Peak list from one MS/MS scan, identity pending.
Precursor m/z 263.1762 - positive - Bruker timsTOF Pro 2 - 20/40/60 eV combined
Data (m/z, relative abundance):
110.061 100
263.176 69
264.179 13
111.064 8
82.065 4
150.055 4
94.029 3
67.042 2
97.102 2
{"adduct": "[M+H]+", "neutral_mass": "262.1681", "precursor_ion": "C15H23N2O2+", "fragments": "150.055 C8H8NO2+; 110.061 C6H8NO+; 82.065 C5H8N+", "formula": "C15H22N2O2", "rdbe": "6", "groups": "amide, pyridine", "smiles": "c1(OCC(=O)NC2CCC(C)CC2)ccc(C)nc1"}
